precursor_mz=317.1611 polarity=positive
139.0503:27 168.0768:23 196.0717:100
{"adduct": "[M+H]+", "formula": "C16H20N4O3", "fragments": "196.0717 C8H10N3O3+, 168.0768 C7H10N3O2+, 139.0503 C6H7N2O2+", "smiles": "COc1nn(C)cc1C(=O)NCC(=O)Nc1cccc(C)c1C", "instrument": "Orbitrap ID-X", "collision_energy": "NCE 15%"}
